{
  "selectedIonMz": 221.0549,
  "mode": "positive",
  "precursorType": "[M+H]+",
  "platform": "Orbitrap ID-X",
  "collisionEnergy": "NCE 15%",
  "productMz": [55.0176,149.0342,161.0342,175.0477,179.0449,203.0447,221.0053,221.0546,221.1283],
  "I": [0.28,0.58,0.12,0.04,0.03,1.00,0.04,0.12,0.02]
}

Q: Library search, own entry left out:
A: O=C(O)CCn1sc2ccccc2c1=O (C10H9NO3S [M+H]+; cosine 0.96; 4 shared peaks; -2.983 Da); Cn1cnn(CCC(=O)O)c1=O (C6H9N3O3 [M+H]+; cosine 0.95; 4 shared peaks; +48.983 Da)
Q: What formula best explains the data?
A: C10H8N2O4
Q: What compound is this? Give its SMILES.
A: O=C(O)CCN1C(=O)c2cccnc2C1=O
